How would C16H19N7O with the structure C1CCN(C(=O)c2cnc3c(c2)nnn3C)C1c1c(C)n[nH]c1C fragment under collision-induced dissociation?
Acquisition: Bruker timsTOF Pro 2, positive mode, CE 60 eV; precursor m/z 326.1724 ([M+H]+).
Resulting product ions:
64.018 16
78.034 53
92.037 14
93.022 9
93.057 8
94.065 9
105.045 58
106.029 28
107.061 10
109.076 13
119.025 7
121.077 6
133.040 100
133.077 7
149.108 6
164.119 6
